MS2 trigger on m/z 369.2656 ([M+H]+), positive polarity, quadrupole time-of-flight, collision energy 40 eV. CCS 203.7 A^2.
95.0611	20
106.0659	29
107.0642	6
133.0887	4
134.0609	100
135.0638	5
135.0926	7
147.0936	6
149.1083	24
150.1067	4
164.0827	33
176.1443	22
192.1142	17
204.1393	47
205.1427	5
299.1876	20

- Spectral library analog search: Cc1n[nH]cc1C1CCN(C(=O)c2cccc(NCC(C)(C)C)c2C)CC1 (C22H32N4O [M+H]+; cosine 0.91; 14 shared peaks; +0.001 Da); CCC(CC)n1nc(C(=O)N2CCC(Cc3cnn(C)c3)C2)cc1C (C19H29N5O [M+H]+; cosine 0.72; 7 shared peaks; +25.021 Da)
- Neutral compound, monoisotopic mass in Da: 368.2576
- Molecular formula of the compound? C22H32N4O
- m/z 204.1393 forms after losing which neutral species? C9H15N3
- Enter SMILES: Cc1c(NC(C)C(C)C)cccc1C(=O)N1CCC(c2cnn(C)c2)CC1
